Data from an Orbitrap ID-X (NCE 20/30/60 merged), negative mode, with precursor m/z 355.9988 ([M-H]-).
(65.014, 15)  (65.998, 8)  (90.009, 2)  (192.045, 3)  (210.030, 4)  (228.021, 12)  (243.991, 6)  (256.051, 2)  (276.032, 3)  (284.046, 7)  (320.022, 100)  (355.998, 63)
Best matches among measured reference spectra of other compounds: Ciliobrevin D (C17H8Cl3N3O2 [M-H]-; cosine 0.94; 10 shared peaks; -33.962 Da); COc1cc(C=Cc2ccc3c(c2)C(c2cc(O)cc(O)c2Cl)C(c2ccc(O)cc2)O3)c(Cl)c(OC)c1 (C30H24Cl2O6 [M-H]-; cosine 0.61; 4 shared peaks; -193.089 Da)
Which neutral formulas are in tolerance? C10H5ClF5N5O2 (+2.5 ppm), C17H9Cl2N3O2 (-3.1 ppm), C14H2F3N7S (+4.6 ppm); 68 CHNOPSFCl formulas within 5 ppm
Suggest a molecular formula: C17H9Cl2N3O2
Annotated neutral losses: ClH (hydrogen chloride) to 320.022
Groups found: nitrile, benzene ring, pyrimidine, aryl chloride
Identify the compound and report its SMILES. N#CC(=C(O)c1ccc(Cl)cc1Cl)c1nc2ccccc2c(=O)[nH]1
Identified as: Ciliobrevin A
